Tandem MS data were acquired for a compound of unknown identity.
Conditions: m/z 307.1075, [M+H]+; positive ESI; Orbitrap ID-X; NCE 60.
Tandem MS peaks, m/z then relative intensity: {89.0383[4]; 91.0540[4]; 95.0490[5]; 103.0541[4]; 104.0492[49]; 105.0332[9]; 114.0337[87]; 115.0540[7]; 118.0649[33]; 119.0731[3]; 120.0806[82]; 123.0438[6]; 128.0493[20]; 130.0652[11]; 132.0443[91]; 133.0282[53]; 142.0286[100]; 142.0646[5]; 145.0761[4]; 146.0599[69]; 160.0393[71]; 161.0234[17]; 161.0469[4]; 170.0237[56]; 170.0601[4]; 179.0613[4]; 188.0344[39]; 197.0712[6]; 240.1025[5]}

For [M+H]+ the neutral molecule weighs 307.1075 - 1.0073 = 306.1002.
5 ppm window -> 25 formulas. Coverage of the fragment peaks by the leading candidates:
C18H14N2O3 -0.7 ppm, 100%
C13H15ClN6O +2.1 ppm, 92%
C12H15N6O2P +2.7 ppm, 93%
C11H11FN8O2 +4.3 ppm, 93%
C15H15FN2O4 -4.4 ppm, 100%
Parsimony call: C18H14N2O3 (-0.7 ppm, RDBE 13) beats C15H15FN2O4, which covers the fragments equally but needs more heteroatom kinds.
Candidate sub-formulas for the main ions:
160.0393 C9H6NO2+, loss of C9H9NO
142.0286 C9H4NO+, loss of C9H11NO2
132.0443 C8H6NO+, loss of C10H9NO2
120.0806 C8H10N+, loss of C10H5NO3
114.0337 C8H4N+, loss of C10H11NO3
Possible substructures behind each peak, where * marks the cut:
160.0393 *C(C#N)=Cc1ccc(O)c(O)c1
120.0806 *N1CCc2ccccc21
Matched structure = Tyrphostin AG 528, C18H14N2O3, N#CC(=Cc1ccc(O)c(O)c1)C(=O)N1CCc2ccccc21
This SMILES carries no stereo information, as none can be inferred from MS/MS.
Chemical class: Hydroxycinnamic acids and derivatives
